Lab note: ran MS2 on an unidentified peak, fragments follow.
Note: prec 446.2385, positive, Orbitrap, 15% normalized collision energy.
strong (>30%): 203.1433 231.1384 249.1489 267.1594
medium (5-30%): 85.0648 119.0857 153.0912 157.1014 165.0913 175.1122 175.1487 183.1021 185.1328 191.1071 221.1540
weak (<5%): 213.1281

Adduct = [M+NH4]+
Fragments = 249.1489 C15H21O3+, 231.1384 C15H19O2+, 203.1433 C14H19O+
Formula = C21H32O9
Rdbe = 6
Class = Prenol lipids / Terpene glycosides
Smiles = C=CC1(C)CC(O)C2C(C)C(=O)OC2C1C(C)=COC1OC(CO)C(O)C(O)C1O
